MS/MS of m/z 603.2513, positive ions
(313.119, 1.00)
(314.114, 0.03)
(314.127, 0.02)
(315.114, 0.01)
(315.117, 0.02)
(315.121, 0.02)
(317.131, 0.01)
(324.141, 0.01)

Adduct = [2M+Na]+
Formula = C12H22N2O4S
Fragments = 313.119 C12H22N2NaO4S+
Instrument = Bruker timsTOF Pro 2
Collision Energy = stepped 20/40/60 eV
Ccs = 237.1
